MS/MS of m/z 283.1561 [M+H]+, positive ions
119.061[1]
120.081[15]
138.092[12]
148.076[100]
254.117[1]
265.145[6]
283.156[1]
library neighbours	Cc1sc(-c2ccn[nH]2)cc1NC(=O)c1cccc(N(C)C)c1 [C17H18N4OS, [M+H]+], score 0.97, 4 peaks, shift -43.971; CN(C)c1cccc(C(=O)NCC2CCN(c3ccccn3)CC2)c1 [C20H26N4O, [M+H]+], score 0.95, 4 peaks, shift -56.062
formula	C16H18N4O
precursor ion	C16H19N4O+
fragments	265.145 C16H17N4+, 148.076 C9H10NO+, 120.081 C8H10N+
neutral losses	H2O (water) to 265.145
smiles	c1(C2CC2)nccnc1NC(=O)c1cccc(N(C)C)c1
instrument	Orbitrap ID-X
collision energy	NCE 30
